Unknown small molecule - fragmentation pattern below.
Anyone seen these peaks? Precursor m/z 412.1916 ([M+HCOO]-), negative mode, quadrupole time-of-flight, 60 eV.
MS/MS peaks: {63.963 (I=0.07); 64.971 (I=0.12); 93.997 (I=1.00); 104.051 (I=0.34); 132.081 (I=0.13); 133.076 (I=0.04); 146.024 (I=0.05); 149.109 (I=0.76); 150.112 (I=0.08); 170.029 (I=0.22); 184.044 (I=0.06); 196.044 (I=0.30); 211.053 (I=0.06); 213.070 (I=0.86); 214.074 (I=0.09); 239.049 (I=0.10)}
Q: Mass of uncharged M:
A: 367.1930
Q: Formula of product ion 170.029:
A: C7H8NO2S-
Q: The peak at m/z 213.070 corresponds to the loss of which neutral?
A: C10H17NO3
Q: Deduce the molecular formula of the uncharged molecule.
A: C18H29N3O3S
Q: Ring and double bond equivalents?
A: 6
Q: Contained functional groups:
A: sulfonamide, urea, benzene ring
Q: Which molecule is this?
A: 1-(4,4-dimethylcyclohexyl)-3-{1-[3-(methylsulfamoyl)phenyl]ethyl}urea
Q: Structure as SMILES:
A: CNS(=O)(=O)c1cccc(C(C)NC(=O)NC2CCC(C)(C)CC2)c1
